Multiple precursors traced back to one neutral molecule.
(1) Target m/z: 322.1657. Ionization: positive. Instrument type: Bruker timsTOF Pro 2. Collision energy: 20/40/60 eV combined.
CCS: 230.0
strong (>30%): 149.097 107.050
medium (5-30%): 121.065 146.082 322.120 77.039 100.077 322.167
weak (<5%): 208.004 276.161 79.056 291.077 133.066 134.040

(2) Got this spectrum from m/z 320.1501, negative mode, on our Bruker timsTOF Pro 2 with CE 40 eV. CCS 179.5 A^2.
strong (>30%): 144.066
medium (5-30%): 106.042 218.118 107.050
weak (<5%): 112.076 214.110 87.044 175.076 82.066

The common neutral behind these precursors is 321.1584 from 322.1657 as [M+H]+, 321.1574 from 320.1501 as [M-H]-.
Formula: C17H23NO5
Fragments: from the [M+H]+ precursor, 149.097 C10H13O+; 146.082 C6H12NO3+; 121.065 C8H9O+; 107.050 C7H7O+; 77.039 C6H5+
Smiles: CC(C)(Cc1ccc(O)cc1)C(=O)N1CCOC(C)(C(=O)O)C1
